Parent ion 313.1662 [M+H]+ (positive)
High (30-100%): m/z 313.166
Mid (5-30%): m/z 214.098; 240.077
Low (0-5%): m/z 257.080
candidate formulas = C17H20N4O2 (+1.0 ppm), C9H24N6O4S (+3.0 ppm), C16H25ClN2O2 (-4.9 ppm); 15 CHNOPSFCl formulas within 5 ppm
formula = C17H20N4O2
fragments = 240.077 C13H10N3O2+; 214.098 C12H12N3O+
smiles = N(C(=O)c1cc2c(=O)n3cccc(C)c3nc2n1C)C(C)CC
instrument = Orbitrap ID-X
collision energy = 20% (normalized)
